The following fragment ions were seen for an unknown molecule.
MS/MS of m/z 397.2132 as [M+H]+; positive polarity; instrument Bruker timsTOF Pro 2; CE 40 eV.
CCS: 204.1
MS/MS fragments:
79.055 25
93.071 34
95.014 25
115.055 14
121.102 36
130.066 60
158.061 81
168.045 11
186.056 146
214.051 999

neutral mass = 396.2049
formula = C23H28N2O4
smiles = CCOC1CC(NC(=O)c2cccc(NC(=O)c3ccco3)c2)C12CCCCC2
